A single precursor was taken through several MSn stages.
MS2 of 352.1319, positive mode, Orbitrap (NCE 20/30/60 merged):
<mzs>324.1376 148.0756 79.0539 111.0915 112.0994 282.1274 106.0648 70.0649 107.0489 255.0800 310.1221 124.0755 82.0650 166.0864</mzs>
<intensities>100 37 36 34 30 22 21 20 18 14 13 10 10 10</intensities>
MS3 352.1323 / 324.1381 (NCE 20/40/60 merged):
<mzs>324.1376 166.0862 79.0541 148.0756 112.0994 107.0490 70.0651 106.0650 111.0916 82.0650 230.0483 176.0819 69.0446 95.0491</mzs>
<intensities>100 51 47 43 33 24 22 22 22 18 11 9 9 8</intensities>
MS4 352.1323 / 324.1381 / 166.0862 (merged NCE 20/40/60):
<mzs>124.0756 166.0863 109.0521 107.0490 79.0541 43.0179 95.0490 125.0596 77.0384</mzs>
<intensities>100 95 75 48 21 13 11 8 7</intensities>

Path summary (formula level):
C16H22N3O4S+, minus CO gives C15H22N3O3S+
- Precursor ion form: [M+H]+
- what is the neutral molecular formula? C16H21N3O4S
- SMILES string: CC(=O)Nc1cc(S(=O)(=O)N2CCN(C3CC3)C(=O)C2)ccc1C
